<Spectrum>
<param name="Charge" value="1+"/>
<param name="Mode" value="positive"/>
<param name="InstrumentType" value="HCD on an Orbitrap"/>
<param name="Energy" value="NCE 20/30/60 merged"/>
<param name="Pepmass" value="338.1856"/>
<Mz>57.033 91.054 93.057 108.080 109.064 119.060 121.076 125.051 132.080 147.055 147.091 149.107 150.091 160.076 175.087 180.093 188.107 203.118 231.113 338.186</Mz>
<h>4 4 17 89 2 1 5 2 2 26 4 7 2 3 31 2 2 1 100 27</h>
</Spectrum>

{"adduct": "[M+H]+", "formula": "C20H23N3O2", "smiles": "CCC(=O)N1CCCc2ccc(NC(=O)Nc3cccc(C)c3)cc21"}
